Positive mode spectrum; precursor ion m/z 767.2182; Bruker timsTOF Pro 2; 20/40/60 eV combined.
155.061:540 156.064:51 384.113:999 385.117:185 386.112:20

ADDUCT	[2M+H]+
NEUTRAL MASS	383.1052
FORMULA	C18H17N5O3S
FRAGMENTS	155.061 C10H7N2+
RDBE	13
GROUPS	nitrile; sulfonamide; pyridine; pyrimidine
SMILES	S(C)(=O)(=O)N1CCc2c(ncn(Cc3cn4ccccc4c3C#N)c2=O)C1
